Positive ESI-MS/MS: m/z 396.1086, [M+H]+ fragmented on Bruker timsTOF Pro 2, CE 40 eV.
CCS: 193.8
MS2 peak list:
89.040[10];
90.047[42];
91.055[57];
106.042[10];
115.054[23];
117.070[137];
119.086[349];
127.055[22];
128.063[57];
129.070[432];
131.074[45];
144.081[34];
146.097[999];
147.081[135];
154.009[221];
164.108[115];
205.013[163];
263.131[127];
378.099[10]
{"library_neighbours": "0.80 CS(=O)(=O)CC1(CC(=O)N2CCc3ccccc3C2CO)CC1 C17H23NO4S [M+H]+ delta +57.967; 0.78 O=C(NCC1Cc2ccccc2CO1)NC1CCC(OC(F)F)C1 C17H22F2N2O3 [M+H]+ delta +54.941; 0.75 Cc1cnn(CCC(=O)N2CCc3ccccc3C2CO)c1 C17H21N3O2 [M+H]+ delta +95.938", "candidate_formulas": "C19H19F2NO4S (+2.6 ppm), C16H26ClNO4S2 (+5.4 ppm), C14H17F4N5O2S (-6.5 ppm); 165 CHNOPSFCl formulas within 10 ppm", "formula": "C19H19F2NO4S", "diagnostic_ions": "91.055 = benzyl/tropylium", "name": "2-(4-difluoromethanesulfonylphenyl)-1-[1-(hydroxymethyl)-1,2,3,4-tetrahydroisoquinolin-2-yl]ethan-1-one", "smiles": "O=C(Cc1ccc(S(=O)(=O)C(F)F)cc1)N1CCc2ccccc2C1CO"}
